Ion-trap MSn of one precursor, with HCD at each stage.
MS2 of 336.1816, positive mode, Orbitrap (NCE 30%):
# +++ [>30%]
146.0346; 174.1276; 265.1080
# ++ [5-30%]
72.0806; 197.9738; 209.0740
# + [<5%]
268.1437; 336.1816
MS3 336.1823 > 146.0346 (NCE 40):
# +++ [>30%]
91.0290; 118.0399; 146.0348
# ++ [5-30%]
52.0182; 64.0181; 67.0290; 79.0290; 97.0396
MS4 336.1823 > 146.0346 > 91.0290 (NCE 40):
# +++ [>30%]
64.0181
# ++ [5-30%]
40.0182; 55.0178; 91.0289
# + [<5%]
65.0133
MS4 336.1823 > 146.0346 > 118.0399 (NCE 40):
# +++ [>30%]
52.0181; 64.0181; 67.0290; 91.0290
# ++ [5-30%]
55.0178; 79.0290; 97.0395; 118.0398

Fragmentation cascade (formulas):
C19H22N5O+ -(C12H18N2)-> C7H4N3O+ -(C2HNO)-> C5H3N2+
C19H22N5O+ -(C12H18N2)-> C7H4N3O+ -(CO)-> C6H4N3+
adduct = [M+H]+
formula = C19H21N5O
smiles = O=C(NC(CN1CCCC1)c1ccccc1)c1cnn2ccncc12
